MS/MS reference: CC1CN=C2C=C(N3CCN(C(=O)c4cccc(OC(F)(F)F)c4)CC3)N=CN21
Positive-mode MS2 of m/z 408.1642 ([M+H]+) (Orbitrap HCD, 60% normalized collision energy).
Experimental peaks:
42.034	0.034 (C2H4N+)
70.065	0.253 (C4H8N+)
152.082	0.155
163.098	0.040 (C8H11N4+)
177.114	0.172 (C9H13N4+)
189.016	0.793 (C8H4F3O2+)
258.074	1.000 (C12H11F3NO2+)
408.164	0.409 (C19H21F3N5O2+)
